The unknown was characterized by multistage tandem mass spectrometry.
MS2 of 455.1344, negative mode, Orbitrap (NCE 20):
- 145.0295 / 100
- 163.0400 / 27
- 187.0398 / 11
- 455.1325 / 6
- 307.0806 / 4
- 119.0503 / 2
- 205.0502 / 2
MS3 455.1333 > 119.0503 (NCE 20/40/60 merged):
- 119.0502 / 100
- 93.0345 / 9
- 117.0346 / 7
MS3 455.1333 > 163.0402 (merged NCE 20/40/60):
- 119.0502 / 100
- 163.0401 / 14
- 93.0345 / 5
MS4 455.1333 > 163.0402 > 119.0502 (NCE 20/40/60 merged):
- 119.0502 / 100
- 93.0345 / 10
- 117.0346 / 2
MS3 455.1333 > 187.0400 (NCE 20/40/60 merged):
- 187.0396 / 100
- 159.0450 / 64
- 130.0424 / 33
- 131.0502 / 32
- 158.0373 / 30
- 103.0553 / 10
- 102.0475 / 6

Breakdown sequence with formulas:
C24H23O9- -(C16H16O8)-> C8H7O-
C24H23O9- -(C15H16O6)-> C9H7O3- -(CO2)-> C8H7O-
C24H23O9- -(C13H16O6)-> C11H7O3-
{"adduct": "[M-H]-", "formula": "C24H24O9", "smiles": "O=C(C=Cc1ccc(O)cc1)OCC1OC(OC(=O)C=Cc2ccccc2)C(O)C(O)C1O"}
